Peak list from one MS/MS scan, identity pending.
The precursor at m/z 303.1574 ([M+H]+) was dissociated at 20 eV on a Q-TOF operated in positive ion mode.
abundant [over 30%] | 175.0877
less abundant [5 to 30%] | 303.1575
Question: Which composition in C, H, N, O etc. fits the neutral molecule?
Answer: C14H18N6O2
Question: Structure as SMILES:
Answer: Nc1noc(CCNC(=O)c2ccc(N3CCCC3)nc2)n1
